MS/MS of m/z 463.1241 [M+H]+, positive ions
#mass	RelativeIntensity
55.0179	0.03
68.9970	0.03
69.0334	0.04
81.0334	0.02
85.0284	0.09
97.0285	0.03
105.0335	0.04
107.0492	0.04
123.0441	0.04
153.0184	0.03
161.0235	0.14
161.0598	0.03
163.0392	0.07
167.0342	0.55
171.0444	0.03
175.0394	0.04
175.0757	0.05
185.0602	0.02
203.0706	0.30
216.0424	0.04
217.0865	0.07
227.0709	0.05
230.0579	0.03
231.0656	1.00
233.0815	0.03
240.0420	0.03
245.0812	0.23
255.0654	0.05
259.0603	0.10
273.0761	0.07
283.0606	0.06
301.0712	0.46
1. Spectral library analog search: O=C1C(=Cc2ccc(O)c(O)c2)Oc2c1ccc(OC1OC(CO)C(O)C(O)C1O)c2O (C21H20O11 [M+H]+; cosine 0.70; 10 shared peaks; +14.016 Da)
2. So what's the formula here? C22H22O11
3. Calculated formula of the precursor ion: C22H23O11+
4. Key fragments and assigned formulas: 301.0712 C16H13O6+, 167.0342 C8H7O4+, 161.0235 C9H5O3+
5. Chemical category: Phenylpropanoids and polyketides > Isoflavonoids > O-methylated isoflavonoids
6. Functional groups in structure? phenol; alcohol; methoxy; glycoside; benzene ring
7. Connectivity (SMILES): COc1cc(O)c2c(=O)c(-c3ccc(O)cc3OC3OC(CO)C(O)C(O)C3O)coc2c1
8. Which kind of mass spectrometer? Orbitrap ID-X
9. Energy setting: NCE 60%
